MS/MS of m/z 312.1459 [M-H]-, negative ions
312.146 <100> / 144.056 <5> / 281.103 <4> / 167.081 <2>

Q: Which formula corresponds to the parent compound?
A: C16H19N5O2
Q: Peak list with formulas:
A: 281.103 C15H13N4O2-, 144.056 C8H6N3-
Q: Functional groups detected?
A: amide; benzene ring; piperidine
Q: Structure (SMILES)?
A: CNC(=O)C1CCCCN1C(=O)c1cccc(-c2ncn[nH]2)c1
Q: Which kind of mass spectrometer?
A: Orbitrap ID-X
Q: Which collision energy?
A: NCE 20%
